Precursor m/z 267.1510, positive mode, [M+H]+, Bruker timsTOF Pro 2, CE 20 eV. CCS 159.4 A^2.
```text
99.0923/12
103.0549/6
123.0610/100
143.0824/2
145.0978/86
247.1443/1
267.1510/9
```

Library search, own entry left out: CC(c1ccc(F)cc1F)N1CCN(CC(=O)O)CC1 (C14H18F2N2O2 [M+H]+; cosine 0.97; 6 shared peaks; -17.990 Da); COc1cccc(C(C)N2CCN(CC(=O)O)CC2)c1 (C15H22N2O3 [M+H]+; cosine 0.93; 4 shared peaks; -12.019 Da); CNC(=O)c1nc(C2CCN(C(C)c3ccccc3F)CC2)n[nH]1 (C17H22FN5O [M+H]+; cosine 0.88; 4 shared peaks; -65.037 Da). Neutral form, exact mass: 266.1431. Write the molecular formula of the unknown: C14H19FN2O2. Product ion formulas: 145.0978 C6H13N2O2+; 123.0610 C8H8F+; 99.0923 C5H11N2+. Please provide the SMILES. CC(c1ccc(F)cc1)N1CCN(CC(=O)O)CC1.
